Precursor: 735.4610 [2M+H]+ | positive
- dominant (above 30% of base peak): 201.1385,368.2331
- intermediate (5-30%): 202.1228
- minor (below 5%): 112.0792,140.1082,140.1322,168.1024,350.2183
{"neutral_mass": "367.2260", "formula": "C22H29N3O2", "precursor_ion": "C44H59N6O4+", "fragments": "368.2331 C22H30N3O2+; 201.1385 C13H17N2+; 168.1024 C9H14NO2+", "smiles": "CCC(=O)N1CCCC(C(=O)Nc2c(C(C)C)c(C)nc3ccccc23)C1", "name": "N-[2-methyl-3-(propan-2-yl)quinolin-4-yl]-1-propanoylpiperidine-3-carboxamide", "instrument": "Bruker timsTOF Pro 2", "collision_energy": "60 eV", "ccs": "268.7"}
